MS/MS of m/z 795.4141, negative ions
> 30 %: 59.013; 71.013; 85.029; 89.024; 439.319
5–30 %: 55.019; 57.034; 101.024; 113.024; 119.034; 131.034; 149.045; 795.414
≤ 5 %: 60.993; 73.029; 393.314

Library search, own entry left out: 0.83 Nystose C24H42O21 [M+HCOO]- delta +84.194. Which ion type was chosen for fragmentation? [M-H]-. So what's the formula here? C41H64O15. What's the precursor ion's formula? C41H63O15-. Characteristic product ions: 113.024 = hexuronic-acid or hexose ring fragment, 59.013 = acetate or sugar cross-ring ion. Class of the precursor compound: Prenol lipids / Terpene glycosides. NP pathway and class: Terpenoids / Triterpenoids / Oleanane triterpenoids. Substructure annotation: carboxylic acid, ester, alcohol, glycoside. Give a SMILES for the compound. CC1(C)CCC2(C(=O)OC3OC(CO)C(O)C(O)C3O)C(O)CC3(C)C(=CCC4C5(C)CCC(OC6OCC(O)C(O)C6O)C(C)(C(=O)O)C5CCC43C)C2C1. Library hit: Dianchinenoside B. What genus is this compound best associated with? Dianthus. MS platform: Orbitrap ID-X, MSn scans merged into one pseudo-MS2. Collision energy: stepped or merged NCE 20/30/40/60.
